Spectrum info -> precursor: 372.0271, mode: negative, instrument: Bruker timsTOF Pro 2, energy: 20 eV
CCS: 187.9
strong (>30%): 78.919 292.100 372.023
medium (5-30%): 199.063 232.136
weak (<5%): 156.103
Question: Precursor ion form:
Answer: [M-H]-
Question: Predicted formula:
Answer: C15H20BrNO3S
Question: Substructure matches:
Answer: carboxylic acid, amide, piperidine, thiophene, aryl bromide
Question: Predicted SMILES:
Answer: CC(C(=O)N1CCCC(CCC(=O)O)C1)c1ccc(Br)s1
